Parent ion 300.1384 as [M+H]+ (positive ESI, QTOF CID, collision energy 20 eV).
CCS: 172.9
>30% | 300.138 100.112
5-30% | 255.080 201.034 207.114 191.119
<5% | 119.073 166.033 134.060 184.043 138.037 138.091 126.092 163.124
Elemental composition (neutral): C13H21N3O3S. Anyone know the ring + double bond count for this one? 5. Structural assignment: O=S(=O)(c1c[nH]c(C(=O)N(CC)CC(=C)C)c1)N(C)C.
